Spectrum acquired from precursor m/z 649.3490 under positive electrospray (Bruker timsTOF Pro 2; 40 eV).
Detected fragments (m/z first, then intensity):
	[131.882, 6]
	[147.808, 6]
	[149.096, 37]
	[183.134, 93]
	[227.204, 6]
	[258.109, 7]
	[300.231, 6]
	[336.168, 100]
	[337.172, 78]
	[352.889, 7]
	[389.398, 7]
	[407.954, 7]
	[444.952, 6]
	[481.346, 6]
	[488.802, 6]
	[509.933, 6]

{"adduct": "[2M+Na]+", "neutral_mass": "313.1790", "formula": "C18H23N3O2", "fragments": "336.168 C18H23N3NaO2+; 149.096 C10H13O+", "smiles": "C(C)(NC(=O)c1cnn2c1CCCC2)c1ccccc1OCC"}
